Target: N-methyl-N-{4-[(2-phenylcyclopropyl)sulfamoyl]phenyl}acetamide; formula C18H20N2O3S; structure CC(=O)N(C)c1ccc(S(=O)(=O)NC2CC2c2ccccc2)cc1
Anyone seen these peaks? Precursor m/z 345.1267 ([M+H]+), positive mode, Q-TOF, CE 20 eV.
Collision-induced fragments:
Large [over 30%]: 345.128 212.039 | Medium [5 to 30%]: 148.076 132.082 117.070 149.083 122.060 164.071
Ion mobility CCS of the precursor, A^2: 186.7
